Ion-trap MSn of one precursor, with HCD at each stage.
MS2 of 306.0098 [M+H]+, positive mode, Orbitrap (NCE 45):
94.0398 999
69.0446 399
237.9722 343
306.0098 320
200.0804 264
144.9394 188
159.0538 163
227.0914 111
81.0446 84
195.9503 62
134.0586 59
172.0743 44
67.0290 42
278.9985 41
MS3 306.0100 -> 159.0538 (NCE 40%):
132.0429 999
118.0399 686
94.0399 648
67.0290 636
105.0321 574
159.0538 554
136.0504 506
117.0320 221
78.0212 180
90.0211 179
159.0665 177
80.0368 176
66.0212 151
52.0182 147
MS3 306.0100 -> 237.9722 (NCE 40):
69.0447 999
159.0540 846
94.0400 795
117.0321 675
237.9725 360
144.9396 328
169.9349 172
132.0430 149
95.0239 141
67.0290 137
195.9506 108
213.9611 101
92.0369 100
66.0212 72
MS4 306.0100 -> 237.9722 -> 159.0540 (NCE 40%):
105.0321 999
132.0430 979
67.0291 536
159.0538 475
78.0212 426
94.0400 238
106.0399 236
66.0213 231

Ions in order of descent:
C10H9BrN7+ -(C3H4BrN2)-> C7H5N5+
C10H9BrN7+ -(C3H4N2)-> C7H5BrN5+ -(Br)-> C7H5N5+
1. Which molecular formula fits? C10H8BrN7
2. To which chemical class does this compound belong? Diazines / Pyrimidines and pyrimidine derivatives
3. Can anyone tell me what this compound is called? Taminadenant
4. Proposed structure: Nc1nc(-n2cccn2)nc(-n2cccn2)c1Br
